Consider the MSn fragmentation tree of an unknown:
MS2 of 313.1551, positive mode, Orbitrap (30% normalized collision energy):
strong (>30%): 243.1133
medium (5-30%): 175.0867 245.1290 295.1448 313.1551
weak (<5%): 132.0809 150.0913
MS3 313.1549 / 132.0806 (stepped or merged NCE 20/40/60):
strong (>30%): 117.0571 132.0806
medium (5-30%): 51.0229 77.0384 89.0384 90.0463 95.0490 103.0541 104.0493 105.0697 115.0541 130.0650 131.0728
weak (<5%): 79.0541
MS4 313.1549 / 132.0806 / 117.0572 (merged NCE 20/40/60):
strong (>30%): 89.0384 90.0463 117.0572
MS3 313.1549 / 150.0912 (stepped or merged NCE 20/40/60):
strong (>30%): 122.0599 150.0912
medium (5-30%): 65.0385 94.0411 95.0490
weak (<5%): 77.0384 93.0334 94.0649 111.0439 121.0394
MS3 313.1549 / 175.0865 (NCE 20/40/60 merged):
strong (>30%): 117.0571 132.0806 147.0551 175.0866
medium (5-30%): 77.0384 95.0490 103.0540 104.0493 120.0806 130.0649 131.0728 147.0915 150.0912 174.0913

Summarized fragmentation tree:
C18H21N2O3+, minus C9H11NO3 gives C9H10N+, minus CH3 gives C8H7N+
C18H21N2O3+, minus C8H10O2 gives C10H11N2O+
Adduct: [M+H]+
Formula: C18H20N2O3
Smiles: CC(C)C(=O)N1CCCc2ccc(NC(=O)c3ccco3)cc21
